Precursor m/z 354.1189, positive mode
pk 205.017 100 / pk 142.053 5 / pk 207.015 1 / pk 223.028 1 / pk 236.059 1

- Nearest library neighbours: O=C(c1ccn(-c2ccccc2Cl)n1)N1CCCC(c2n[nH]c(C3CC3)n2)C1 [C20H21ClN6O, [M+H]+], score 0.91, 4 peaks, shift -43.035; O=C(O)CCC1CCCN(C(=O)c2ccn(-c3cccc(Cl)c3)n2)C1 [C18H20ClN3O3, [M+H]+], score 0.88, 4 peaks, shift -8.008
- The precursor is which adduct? [M+H]+
- Determine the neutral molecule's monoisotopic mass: 353.1106
- Suggest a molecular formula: C17H18ClF2N3O
- Formula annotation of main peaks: 205.017 C10H6ClN2O+
- What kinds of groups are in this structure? amide; benzene ring; pyrazole; aryl chloride
- SMILES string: CN(C(=O)c1ccn(-c2ccccc2Cl)n1)C1CCC(F)(F)CC1
- MS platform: Bruker timsTOF Pro 2
- Energy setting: 40 eV
- CCS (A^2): 181.7
